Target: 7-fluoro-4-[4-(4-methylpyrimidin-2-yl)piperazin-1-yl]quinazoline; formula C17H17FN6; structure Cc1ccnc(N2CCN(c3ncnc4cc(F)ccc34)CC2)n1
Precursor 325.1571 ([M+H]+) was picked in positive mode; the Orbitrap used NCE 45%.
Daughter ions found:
# big peaks (above 30% of base peak)
162.1025	190.0774
# mid-size peaks (5-30%)
136.0868	163.0665	163.0978
# small peaks (below 5%)
325.1567
